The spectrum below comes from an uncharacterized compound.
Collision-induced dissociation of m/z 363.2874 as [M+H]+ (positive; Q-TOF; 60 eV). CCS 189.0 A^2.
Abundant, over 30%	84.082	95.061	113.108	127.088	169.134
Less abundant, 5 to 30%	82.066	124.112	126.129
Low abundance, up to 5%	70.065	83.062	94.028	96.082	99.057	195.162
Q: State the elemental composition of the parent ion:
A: C19H35N6O+
Q: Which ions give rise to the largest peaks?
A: 169.134 C9H17N2O+, 127.088 C6H11N2O+, 113.108 C6H13N2+, 95.061 C5H7N2+, 84.082 C5H10N+
Q: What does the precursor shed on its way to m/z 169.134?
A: C10H18N4
Q: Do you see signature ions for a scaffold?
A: 84.082 = tetrahydropyridinium (piperidine type)
Q: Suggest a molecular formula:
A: C19H34N6O
Q: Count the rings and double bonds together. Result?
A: 6
Q: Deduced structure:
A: CC(C)N1CCC(NC(=O)N2CCCN(Cc3nccn3C)CC2)CC1
